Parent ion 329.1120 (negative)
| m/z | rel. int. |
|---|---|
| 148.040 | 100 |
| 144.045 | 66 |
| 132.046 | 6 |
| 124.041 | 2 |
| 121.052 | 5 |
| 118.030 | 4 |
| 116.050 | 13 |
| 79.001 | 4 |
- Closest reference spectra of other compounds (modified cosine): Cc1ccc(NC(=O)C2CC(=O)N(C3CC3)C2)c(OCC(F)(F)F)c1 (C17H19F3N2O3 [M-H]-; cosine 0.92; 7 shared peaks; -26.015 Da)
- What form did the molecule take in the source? [M-H]-
- Formula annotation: C15H17F3N2O3
- MS2 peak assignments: 148.040 C8H6NO2-, 144.045 C9H6NO-, 116.050 C8H6N-
- Which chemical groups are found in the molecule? amide; lactam; benzene ring; trifluoromethyl
- Name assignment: 1-methyl-N-[4-methyl-2-(2,2,2-trifluoroethoxy)phenyl]-5-oxopyrrolidine-3-carboxamide
- SMILES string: Cc1ccc(NC(=O)C2CC(=O)N(C)C2)c(OCC(F)(F)F)c1
- Instrument: Bruker timsTOF Pro 2
- Energy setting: 60 eV
- CCS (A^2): 175.6
